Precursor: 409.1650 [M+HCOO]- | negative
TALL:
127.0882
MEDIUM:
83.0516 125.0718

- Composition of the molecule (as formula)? C18H25ClN4O2
- Please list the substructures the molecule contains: amide; aniline nitrogen; urea; benzene ring; piperidine; aryl chloride
- Which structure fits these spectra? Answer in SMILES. O=C(NCCNC(=O)C1CC1)NC1CCCN(c2ccccc2Cl)C1
- Name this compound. N-[2-({[1-(2-chlorophenyl)piperidin-3-yl]carbamoyl}amino)ethyl]cyclopropanecarboxamide
- Instrument: Bruker timsTOF Pro 2
- CE: 60 eV
- CCS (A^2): 205.3
